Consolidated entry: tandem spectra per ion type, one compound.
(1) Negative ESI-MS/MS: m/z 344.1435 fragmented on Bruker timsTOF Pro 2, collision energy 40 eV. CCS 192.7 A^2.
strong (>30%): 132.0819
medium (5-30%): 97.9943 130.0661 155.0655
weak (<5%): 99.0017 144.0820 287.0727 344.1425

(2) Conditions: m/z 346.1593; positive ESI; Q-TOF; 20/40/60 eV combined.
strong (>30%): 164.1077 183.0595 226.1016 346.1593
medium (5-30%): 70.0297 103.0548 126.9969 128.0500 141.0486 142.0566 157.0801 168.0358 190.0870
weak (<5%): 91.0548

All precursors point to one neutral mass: 345.1508 from 344.1435 as [M-H]-, 345.1520 from 346.1593 as [M+H]+.
- Candidate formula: C18H23N3O2S
- Exercise: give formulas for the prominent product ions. from the [M-H]- precursor, 155.0655 C7H11N2S-; 132.0819 C9H10N-; 130.0661 C9H8N-; 97.9943 C3H2N2S-
- Connectivity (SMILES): CC(C)(C)c1cnc(NC(=O)N2CCOCC2c2ccccc2)s1
